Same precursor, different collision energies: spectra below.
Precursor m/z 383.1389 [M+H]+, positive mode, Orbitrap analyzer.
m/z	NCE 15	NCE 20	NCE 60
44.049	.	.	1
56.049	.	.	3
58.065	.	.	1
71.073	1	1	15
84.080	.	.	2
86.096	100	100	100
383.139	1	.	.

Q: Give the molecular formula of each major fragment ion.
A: 86.096 C5H12N+, 71.073 C4H9N+
Q: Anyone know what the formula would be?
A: C19H19ClN6O
Q: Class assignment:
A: Organoheterocyclic compounds > Isoquinolines and derivatives
Q: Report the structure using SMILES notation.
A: CC(CN(C)C)Oc1nc(Nc2cc3cccc(Cl)c3cn2)cnc1C#N
